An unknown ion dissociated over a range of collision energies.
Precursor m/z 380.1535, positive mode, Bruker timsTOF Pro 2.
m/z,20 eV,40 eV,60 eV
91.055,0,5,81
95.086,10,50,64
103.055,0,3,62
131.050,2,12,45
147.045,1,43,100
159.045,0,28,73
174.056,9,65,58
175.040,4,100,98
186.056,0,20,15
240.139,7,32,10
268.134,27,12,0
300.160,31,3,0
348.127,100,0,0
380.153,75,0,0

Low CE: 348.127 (C18H22NO4S+) most intense. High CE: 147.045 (C9H7O2+) most intense.
Fragmented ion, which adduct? [M+H]+. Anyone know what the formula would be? C19H25NO5S. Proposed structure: COC1CCCCCC1NC(=O)c1oc2ccccc2c1CS(C)(=O)=O. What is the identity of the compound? 3-(methanesulfonylmethyl)-N-(2-methoxycycloheptyl)-1-benzofuran-2-carboxamide.
